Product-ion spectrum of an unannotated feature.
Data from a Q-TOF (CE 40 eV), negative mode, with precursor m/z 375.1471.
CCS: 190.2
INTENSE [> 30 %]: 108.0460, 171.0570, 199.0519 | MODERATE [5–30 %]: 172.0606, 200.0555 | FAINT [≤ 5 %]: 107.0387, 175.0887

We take [M-H]-, so the intact neutral weighs 375.1471 + 1.0073 = 376.1544 Da.
Tolerance 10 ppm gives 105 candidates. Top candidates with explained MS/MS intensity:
C16H23F3N4OS -0.2 ppm, 100%
C18H21FN4O4 -0.8 ppm, 100%
C21H20N4O3 +2.2 ppm, 97%
C11H18F2N10O3 +3.3 ppm, 100%
C15H22F2N4O5 -3.9 ppm, 100%
Fragment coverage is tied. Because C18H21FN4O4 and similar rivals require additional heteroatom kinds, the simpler C21H20N4O3 is chosen (+2.2 ppm; RDBE 14).
Fragment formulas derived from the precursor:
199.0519 C11H7N2O2-, loss of C10H12N2O
175.0887 C10H11N2O-, loss of C11H8N2O2
171.0570 C10H7N2O-, loss of C11H12N2O2
108.0460 C6H6NO-, loss of C15H13N3O2
Annotated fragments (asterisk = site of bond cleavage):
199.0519 *C(=O)CCc1nc2ccccc2c(=O)[nH]1
175.0887 *Nc1cccc(OCCCC#N)c1
171.0570 *CCc1nc2ccccc2c(=O)[nH]1
108.0460 *Nc1cccc(O*)c1
These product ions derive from N#CCCCOc1cccc(NC(=O)CCc2nc3ccccc3c(=O)[nH]2)c1, molecular formula C21H20N4O3.
